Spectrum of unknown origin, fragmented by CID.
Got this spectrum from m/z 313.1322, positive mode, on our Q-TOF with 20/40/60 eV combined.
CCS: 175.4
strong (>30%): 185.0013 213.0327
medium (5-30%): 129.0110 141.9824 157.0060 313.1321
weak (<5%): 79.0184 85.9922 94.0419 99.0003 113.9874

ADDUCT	[M+H]+
FORMULA	C15H21ClN2O3
SMILES	CCOc1c(Cl)cc(C(=O)N2CCNCC2C)cc1OC
NAME	1-(3-chloro-4-ethoxy-5-methoxybenzoyl)-2-methylpiperazine
